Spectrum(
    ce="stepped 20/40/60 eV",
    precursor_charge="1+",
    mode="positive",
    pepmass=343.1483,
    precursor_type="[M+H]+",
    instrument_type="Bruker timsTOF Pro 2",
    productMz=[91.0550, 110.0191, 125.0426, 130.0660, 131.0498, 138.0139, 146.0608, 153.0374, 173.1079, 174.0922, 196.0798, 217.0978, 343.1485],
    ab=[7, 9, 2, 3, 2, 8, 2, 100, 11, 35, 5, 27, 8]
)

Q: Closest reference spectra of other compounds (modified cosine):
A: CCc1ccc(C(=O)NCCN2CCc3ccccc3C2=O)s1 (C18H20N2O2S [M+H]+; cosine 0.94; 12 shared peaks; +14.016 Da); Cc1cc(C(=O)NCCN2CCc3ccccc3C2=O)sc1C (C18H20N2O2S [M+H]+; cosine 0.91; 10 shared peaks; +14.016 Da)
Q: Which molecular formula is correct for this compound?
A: C19H22N2O2S
Q: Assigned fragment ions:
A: 217.0978 C12H13N2O2+; 174.0922 C11H12NO+; 173.1079 C11H13N2+; 153.0374 C8H9OS+; 110.0191 C6H6S+
Q: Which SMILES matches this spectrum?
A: CCc1sc(C(=O)NCCN2CCc3ccccc3C2=O)cc1C
